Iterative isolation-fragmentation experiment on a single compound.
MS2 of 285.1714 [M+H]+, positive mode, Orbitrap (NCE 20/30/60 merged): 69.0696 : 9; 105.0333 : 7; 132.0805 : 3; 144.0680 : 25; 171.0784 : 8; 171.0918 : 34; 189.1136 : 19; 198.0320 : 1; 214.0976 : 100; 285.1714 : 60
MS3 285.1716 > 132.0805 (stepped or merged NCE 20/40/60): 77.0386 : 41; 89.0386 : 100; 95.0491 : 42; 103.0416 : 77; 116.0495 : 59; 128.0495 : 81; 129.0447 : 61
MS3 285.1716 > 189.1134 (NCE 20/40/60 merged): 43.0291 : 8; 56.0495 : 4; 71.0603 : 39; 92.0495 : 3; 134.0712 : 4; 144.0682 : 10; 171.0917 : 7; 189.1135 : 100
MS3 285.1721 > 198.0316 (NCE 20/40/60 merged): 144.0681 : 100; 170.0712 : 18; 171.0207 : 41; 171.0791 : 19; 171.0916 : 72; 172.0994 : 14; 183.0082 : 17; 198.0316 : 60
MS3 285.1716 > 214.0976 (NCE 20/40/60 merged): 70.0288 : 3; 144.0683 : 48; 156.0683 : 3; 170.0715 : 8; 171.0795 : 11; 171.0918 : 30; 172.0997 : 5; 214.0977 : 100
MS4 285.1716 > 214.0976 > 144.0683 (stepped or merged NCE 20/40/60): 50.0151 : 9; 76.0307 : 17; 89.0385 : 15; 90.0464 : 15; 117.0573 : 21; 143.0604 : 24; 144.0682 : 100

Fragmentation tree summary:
C16H21N4O+ -(C7H11N3O)-> C9H10N+
C16H21N4O+ -(C4H9N)-> C12H12N3O+ -(C3H4NO)-> C9H8N2+
Q: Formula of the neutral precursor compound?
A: C16H20N4O
Q: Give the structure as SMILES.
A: CC(NC(=O)N1CCCC1)c1ccc(-n2ccnc2)cc1
